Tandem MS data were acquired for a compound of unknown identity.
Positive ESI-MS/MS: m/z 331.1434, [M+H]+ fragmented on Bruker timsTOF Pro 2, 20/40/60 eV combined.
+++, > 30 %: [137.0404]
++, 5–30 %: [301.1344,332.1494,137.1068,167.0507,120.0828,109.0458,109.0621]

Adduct [M+H]+ -> M = 331.1434 - 1.0073 = 330.1361 Da
formula_candidates=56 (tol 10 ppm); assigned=C18H19FN2O3; error=-5.6 ppm; rdbe=10
Fragments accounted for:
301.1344 C17H18FN2O2+, loss of formaldehyde (CH2O)
167.0507 C9H8FO2+, loss of C9H12N2O
137.1068 C8H13N2+, loss of C10H7FO3
137.0404 C8H6FO+, loss of C10H14N2O2
109.0458 C7H6F+, loss of C11H14N2O3; fluorobenzyl
Assign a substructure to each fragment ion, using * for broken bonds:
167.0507 *Cc1cc(F)cc2c1OCOC2
These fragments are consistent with 2-{[(6-fluoro-2,4-dihydro-1,3-benzodioxin-8-yl)methyl]amino}-N-methyl-2-phenylacetamide, C18H19FN2O3 (CNC(=O)C(NCc1cc(F)cc2c1OCOC2)c1ccccc1).
